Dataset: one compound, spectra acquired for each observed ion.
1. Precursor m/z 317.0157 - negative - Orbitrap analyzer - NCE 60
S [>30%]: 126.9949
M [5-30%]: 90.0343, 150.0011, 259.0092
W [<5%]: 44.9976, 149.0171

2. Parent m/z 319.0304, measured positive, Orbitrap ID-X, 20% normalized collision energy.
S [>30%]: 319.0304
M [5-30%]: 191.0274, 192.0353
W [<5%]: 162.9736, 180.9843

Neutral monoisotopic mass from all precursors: 318.0230 from 317.0157 as [M-H]-; 318.0231 from 319.0304 as [M+H]+.
Write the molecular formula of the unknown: C15H11ClN2O2S. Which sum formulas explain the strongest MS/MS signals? from the [M+H]+ precursor, 192.0353 C9H8N2OS+; 191.0274 C9H7N2OS+. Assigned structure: O=C(COc1ccc(Cl)cc1)Nc1ccc2ncsc2c1.
